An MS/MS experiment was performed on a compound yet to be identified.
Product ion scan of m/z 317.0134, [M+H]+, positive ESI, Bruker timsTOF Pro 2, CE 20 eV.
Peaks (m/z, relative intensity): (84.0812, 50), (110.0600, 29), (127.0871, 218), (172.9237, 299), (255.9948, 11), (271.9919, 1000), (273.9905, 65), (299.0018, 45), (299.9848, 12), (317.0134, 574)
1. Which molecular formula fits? C11H13BrN2O4
2. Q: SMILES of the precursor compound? NC(=O)C1(O)CCCN(C(=O)c2coc(Br)c2)C1
3. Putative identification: 1-(5-bromofuran-3-carbonyl)-3-hydroxypiperidine-3-carboxamide
